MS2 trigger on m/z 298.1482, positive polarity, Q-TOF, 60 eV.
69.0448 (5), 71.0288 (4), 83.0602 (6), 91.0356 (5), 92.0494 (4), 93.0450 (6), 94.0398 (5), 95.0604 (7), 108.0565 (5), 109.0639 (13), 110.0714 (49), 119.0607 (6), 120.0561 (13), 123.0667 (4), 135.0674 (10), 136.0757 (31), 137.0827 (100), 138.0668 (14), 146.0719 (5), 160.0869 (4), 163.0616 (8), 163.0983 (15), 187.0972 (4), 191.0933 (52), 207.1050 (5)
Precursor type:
[M+H]+
Give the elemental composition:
C13H17F2N5O
Enter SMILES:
n1cc(NC(=O)C2CC(F)(F)C2)cnc1N1CCNCC1
